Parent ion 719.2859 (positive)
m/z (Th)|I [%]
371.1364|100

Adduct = [2M+Na]+
Neutral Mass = 348.1474
Formula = C21H20N2O3
Fragments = 371.1364 C21H20N2NaO3+
Instrument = Bruker timsTOF Pro 2
Collision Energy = 20 eV
Ccs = 243.9
